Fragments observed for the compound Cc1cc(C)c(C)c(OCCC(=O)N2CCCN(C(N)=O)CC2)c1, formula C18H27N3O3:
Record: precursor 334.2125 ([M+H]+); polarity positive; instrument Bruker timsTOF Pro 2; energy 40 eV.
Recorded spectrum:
149.098 100
127.088 47
155.119 46
101.108 42
119.087 41
198.125 36
189.093 33
191.108 33
183.114 16
99.055 15
181.099 14
84.081 13
Ion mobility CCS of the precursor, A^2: 183.2
